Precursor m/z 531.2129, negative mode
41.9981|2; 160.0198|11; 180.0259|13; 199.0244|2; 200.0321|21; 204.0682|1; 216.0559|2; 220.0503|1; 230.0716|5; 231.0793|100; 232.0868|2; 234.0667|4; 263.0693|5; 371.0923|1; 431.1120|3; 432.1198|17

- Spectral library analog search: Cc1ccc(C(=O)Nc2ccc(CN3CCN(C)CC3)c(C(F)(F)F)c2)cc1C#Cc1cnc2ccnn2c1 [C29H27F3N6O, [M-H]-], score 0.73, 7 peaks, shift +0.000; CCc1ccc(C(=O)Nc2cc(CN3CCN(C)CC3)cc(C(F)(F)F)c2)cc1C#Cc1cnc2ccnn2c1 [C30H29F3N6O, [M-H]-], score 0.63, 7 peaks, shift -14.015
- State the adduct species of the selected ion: [M-H]-
- What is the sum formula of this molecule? C29H27F3N6O
- Main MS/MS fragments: 431.1120 C24H14F3N4O-, 263.0693 C15H10F3O-, 230.0716 C15H8N3-
- Which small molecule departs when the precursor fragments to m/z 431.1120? C5H12N2
- Class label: Anilides
- Can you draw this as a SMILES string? Cc1ccc(C(=O)Nc2ccc(CN3CCN(C)CC3)c(C(F)(F)F)c2)cc1C#Cc1cnc2cccnn12
- Name: Ponatinib
- Instrument: Orbitrap ID-X
- Collision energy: 60% (normalized)
